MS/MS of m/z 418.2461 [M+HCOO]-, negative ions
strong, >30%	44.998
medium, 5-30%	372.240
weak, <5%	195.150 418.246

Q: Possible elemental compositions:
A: C20H31N5O2 (+0.3 ppm), C12H33ClFN9O (-0.4 ppm), C15H34F3N5S (-2.2 ppm), C19H36ClN3O2 (-4.6 ppm); 12 CHNOPSFCl formulas within 5 ppm
Q: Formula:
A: C20H31N5O2
Q: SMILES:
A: CC(=O)N1CCN(C(=O)NCc2cnc3n2CCCC3)CC12CCCCC2
Q: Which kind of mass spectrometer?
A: Orbitrap ID-X
Q: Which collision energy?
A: NCE 15
